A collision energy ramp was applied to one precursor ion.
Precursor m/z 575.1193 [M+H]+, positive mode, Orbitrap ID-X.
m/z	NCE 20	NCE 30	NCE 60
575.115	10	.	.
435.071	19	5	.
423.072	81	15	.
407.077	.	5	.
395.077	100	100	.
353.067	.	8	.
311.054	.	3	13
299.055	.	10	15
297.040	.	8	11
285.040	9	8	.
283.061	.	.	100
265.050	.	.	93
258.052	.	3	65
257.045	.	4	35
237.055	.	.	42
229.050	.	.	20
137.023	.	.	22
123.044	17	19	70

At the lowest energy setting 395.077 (C21H15O8+) is the base peak; at the highest, 283.061 (C16H11O5+) is.
FRAGMENTS: 435.071 C23H15O9+, 423.072 C22H15O9+, 395.077 C21H15O8+, 311.054 C17H11O6+, 299.055 C16H11O6+, 297.040 C16H9O6+, 283.061 C16H11O5+, 265.050 C16H9O4+
FORMULA: C30H22O12
CLASS: Phenylpropanoids and polyketides > 2-arylbenzofuran flavonoids
SMILES: O=C1Oc2cc(O)c3c(c2C12c1c(O)cc(O)cc1OC2c1ccc(O)c(O)c1)OC(c1ccc(O)c(O)c1)C(O)C3
MAIN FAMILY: Pinaceae
